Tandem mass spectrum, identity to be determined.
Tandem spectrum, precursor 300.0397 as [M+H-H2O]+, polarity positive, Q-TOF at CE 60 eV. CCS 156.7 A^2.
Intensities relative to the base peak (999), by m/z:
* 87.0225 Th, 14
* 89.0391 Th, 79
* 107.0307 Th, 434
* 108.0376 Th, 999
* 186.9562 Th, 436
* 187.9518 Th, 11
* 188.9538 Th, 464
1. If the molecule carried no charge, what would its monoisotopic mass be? 317.0427
2. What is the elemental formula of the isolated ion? C13H16BrFNO+
3. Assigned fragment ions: 186.9562 C7H5BrF+; 108.0376 C7H5F+; 107.0307 C7H4F+; 89.0391 C7H5+
4. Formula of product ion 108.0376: C7H5F+
5. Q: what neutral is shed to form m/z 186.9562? C6H11NO
6. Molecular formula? C13H17BrFNO2
7. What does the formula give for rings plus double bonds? 5
8. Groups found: amide, alcohol, benzene ring, aryl fluoride, aryl bromide
9. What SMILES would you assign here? CC(C)C(O)CC(=O)NCc1cc(F)ccc1Br
